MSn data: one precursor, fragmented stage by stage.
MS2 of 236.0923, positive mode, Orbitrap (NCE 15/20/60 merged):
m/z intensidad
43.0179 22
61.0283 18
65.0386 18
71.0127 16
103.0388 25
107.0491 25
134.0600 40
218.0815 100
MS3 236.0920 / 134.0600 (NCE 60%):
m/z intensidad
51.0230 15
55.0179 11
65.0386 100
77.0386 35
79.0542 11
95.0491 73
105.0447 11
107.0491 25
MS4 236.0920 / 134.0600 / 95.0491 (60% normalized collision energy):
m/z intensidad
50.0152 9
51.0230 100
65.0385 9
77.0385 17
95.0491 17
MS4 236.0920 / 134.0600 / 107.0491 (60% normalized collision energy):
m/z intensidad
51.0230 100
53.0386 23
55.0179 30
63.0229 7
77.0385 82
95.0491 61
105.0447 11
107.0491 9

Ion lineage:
C12H14NO4+, minus C4H6O3 gives C8H8NO+, minus C2HN gives C6H7O+
C12H14NO4+, minus C4H6O3 gives C8H8NO+, minus CHN gives C7H7O+
Adduct: [M+H]+
Formula: C12H13NO4
Smiles: COC(=O)CC1CC(c2ccc(O)cc2)=NO1
Name: 3-(4-HYDROXYPHENYL)-4,5-DIHYDRO-5-ISOXAZOLE-ACETIC ACID METHYL ESTER
